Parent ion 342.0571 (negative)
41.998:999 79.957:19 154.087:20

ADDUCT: [M-H]-
CANDIDATE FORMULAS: C15H18ClNO4S (-0.4 ppm), C16H19ClFNS2 (+3.6 ppm), C9H18F4NO4PS (+3.9 ppm), C14H7F2N7O2 (+4.2 ppm), C13H17N3O4S2 (-4.9 ppm); 51 CHNOPSFCl formulas within 5 ppm
FORMULA: C15H18ClNO4S
FRAGMENTS: 41.998 CNO-
SMILES: CC1(C(=O)NS(=O)(=O)Cc2cccc(Cl)c2)CC2CCC1O2
INSTRUMENT: Orbitrap ID-X
COLLISION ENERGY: NCE 60%
